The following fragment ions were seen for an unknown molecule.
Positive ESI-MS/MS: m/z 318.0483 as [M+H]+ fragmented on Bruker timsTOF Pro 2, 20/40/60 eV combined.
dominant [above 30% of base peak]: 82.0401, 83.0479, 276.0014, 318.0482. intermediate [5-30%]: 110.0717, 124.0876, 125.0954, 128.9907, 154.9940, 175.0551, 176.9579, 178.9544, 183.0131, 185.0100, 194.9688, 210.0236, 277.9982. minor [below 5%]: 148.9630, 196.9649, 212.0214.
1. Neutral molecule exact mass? 317.0401
2. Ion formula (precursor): C12H14ClFN3O2S+
3. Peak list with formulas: 276.0014 C9H8ClFN3O2S+, 194.9688 C6H5ClFO2S+, 176.9579 C6H3ClFOS+, 128.9907 C6H3ClF+, 82.0401 C3H4N3+
4. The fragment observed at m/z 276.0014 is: C9H8ClFN3O2S+
5. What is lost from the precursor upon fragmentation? C3H6 (propene) to 276.0014
6. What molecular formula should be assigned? C12H13ClFN3O2S
7. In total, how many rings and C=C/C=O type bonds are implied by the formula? 7
8. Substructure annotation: aniline nitrogen, sulfonamide, benzene ring, pyrazole, aryl fluoride, aryl chloride
9. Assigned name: 2-chloro-4-fluoro-N-[1-(propan-2-yl)-1H-pyrazol-3-yl]benzene-1-sulfonamide
10. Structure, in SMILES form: CC(C)n1ccc(NS(=O)(=O)c2ccc(F)cc2Cl)n1
